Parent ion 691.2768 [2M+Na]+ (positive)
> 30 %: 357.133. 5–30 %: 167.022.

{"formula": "C19H18N4O2", "fragments": "357.133 C19H18N4NaO2+, 167.022 C8H4N2NaO+", "smiles": "CN(C(=O)c1cccc2cn[nH]c12)C1CCN(c2ccccc2)C1=O", "name": "N-methyl-N-(2-oxo-1-phenylpyrrolidin-3-yl)-1H-indazole-7-carboxamide", "instrument": "Bruker timsTOF Pro 2", "collision_energy": "60 eV", "ccs": "246.8"}
